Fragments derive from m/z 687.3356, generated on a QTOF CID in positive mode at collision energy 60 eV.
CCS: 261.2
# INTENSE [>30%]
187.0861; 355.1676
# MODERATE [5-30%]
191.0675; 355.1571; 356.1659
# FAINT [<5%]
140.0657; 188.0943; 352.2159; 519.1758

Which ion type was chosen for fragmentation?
[2M+Na]+
Exact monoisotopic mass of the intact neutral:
332.1736
From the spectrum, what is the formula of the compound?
C18H24N2O4
What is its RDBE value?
8
Name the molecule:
1-({[4-(ethylcarbamoyl)phenyl]carbamoyl}methyl)cyclohexane-1-carboxylic acid
Structure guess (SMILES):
c1cc(C(=O)NCC)ccc1NC(=O)CC1(C(=O)O)CCCCC1
